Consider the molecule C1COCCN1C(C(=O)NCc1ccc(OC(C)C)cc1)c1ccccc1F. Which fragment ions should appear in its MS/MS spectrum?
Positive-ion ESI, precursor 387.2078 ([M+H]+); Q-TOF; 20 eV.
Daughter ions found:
**intense, over 30%** 387.208 [C22H28FN2O3+]	194.098 [C11H13FNO+]	149.097	107.049 [C7H7O+]
Collision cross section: 199.2
